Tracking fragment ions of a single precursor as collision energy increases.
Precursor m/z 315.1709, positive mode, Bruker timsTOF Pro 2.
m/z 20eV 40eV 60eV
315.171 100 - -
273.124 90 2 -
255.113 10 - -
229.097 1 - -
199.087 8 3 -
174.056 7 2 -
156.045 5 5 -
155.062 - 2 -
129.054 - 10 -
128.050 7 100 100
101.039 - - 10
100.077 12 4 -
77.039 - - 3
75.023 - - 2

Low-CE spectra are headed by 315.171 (C18H23N2O3+); high-CE spectra are headed by 128.050 (C9H6N+).
1. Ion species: [M+H]+
2. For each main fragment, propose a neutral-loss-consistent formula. 273.124 C15H17N2O3+, 128.050 C9H6N+, 100.077 C5H10NO+
3. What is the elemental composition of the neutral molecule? C18H22N2O3
4. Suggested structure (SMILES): CC(C)OCC1CN(C(=O)c2ccc3ccccc3n2)CCO1
